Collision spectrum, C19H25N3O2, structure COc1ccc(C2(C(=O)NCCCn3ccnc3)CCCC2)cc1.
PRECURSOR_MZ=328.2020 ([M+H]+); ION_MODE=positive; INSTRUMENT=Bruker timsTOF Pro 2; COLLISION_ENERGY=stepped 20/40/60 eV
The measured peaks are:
# mz Relative
86.0612 0.02
121.0655 0.40
152.1077 0.02
175.1127 0.55
260.1653 1.00
328.2025 0.24
CCS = 180.4
